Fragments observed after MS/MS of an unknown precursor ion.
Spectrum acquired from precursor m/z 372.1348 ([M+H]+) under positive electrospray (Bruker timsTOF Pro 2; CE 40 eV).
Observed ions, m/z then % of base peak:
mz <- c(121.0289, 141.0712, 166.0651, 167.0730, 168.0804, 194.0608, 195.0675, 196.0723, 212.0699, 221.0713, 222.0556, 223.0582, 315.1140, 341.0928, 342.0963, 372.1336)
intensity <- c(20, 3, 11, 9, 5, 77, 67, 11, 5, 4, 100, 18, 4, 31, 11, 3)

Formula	C22H17N3O3
Smiles	CNC(=O)c1ccc(NC(=O)c2cc(-c3ccco3)nc3ccccc23)cc1
